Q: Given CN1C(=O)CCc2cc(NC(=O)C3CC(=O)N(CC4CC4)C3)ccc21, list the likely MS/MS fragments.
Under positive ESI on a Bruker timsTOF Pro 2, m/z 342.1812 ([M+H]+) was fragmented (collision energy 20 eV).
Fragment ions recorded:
84.0808 = 266
176.0947 = 20
177.1029 = 238
259.1079 = 352
271.1079 = 160
288.1345 = 709
300.1336 = 170
313.1544 = 62
342.1814 = 1000
